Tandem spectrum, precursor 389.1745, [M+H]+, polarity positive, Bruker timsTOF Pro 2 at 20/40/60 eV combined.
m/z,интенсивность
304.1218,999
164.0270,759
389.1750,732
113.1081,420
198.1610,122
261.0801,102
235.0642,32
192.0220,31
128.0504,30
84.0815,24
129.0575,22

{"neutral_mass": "388.1666", "precursor_ion": "C20H26ClN4O2+", "fragments": "304.1218 C16H19ClN3O+; 261.0801 C14H14ClN2O+; 235.0642 C12H12ClN2O+; 198.1610 C10H20N3O+; 192.0220 C10H7ClNO+; 164.0270 C9H7ClN+; 128.0504 C9H6N+; 113.1081 C6H13N2+", "formula": "C20H25ClN4O2", "rdbe": "10", "groups": "amide, tertiary amine, benzene ring, indole, piperazine, aryl chloride", "smiles": "CC(C(=O)NC1CC1)N1CCN(C(=O)Cc2c[nH]c3ccc(Cl)cc23)CC1"}
